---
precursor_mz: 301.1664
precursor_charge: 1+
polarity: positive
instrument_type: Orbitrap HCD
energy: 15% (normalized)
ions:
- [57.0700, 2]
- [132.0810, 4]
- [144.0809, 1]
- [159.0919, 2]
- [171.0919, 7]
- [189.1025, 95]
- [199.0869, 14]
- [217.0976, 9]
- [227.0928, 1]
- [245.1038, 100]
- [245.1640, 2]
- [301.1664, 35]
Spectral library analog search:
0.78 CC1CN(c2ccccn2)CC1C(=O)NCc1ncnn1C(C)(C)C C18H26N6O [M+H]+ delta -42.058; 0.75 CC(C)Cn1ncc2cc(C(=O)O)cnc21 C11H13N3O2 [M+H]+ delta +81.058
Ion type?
[M+H]+
Formulas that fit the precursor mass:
C9H20N10S (-0.6 ppm), C16H20N4O2 (+1.7 ppm), C14H25N2O3P (-3.9 ppm); 13 CHNOPSFCl formulas within 5 ppm
What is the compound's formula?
C16H20N4O2
What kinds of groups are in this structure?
amide, alcohol, benzene ring
Structural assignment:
CC(C)(C)n1cc(C(=O)N2CC(CO)c3ccccc32)nn1
